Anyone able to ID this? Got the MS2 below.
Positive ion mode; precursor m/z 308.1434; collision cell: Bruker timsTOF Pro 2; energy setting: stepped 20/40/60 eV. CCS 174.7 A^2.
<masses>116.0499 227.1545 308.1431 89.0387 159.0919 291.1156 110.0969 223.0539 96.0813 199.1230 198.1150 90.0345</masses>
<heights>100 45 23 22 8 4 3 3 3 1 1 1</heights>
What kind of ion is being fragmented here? [M+H]+. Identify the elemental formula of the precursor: C15H22N3O2S+. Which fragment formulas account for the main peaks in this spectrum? 291.1156 C15H19N2O2S+, 116.0499 C8H6N+, 110.0969 C7H12N+, 89.0387 C7H5+. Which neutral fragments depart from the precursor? H3N (ammonia) to 291.1156. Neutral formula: C15H21N3O2S. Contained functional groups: primary amine; nitrile; sulfonamide; benzene ring; piperidine. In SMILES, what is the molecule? CC(N)C1CCCN(S(=O)(=O)Cc2cccc(C#N)c2)C1.
